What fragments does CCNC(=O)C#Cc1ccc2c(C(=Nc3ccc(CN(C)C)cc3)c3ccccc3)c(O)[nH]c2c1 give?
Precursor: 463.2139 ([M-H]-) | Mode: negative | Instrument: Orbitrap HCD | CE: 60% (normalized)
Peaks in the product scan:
116.0506: 6; 122.0609: 5; 216.0812: 27; 242.0603: 6; 244.0759: 8; 251.0692: 5; 287.1175: 10; 311.1173: 5
315.1124: 8; 347.1170: 15; 348.1250: 100; 349.1320: 5; 362.1401: 14; 375.1483: 21; 390.1591: 4; 418.1538: 23
419.1621: 6
